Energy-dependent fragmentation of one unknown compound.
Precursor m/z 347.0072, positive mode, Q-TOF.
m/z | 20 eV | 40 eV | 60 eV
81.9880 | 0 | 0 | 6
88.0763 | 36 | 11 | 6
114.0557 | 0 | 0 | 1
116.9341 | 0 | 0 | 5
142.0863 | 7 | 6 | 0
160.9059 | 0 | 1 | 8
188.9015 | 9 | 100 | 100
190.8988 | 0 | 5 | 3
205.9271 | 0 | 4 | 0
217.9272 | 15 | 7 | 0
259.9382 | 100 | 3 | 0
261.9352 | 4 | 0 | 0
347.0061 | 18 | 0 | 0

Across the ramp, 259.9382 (C8H7BrNO2S+) is the base peak at the low end and 188.9015 (C5H2BrOS+) at the high end.
Precursor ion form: [M+H]+. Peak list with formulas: 259.9382 C8H7BrNO2S+, 217.9272 C6H5BrNOS+, 188.9015 C5H2BrOS+, 88.0763 C4H10NO+. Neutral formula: C12H15BrN2O3S. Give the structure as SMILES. O=C(NCCC(=O)N1CCOCC1)c1cc(Br)cs1.
